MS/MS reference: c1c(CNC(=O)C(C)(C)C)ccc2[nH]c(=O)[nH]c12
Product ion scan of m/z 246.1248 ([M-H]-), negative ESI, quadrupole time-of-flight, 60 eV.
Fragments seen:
**MAJOR (30-100%)** 100.076 [C5H10NO-],117.045 [C7H5N2-]
**MODERATE (5-30%)** 90.035,145.042,145.051
Ion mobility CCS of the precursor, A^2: 169.1
